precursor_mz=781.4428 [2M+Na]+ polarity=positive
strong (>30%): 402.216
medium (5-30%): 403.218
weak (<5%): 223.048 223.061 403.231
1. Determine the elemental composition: C23H29N3O2
2. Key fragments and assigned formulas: 402.216 C23H29N3NaO2+; 223.048 C11H8N2NaO2+
3. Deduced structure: C(CC(=O)N1CCCC1CC1CC2CCC1C2)c1nc2ccccc2c(=O)[nH]1
4. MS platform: Bruker timsTOF Pro 2
5. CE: 20/40/60 eV combined
6. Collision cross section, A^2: 266.9
